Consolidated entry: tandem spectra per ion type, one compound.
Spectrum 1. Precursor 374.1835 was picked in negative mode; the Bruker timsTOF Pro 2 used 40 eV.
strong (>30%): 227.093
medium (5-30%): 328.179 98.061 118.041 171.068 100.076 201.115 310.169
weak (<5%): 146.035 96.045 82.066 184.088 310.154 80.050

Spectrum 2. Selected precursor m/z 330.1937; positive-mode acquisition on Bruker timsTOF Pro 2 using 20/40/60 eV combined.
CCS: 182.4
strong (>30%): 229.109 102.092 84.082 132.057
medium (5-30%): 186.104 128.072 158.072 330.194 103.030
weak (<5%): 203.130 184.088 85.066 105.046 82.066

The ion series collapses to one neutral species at 329.1853 from 374.1835 as [M+HCOO]-, 329.1864 from 330.1937 as [M+H]+.
1. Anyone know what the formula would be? C17H23N5O2
2. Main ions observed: from the [M+HCOO]- precursor, 328.179 C17H22N5O2-, 227.093 C12H11N4O-, 171.068 C9H7N4-, 118.041 C6H4N3-, 98.061 C5H8NO-
3. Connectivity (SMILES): N#Cc1ccc(N2CCC(NC(=O)N3CCCC(O)C3)CC2)nc1
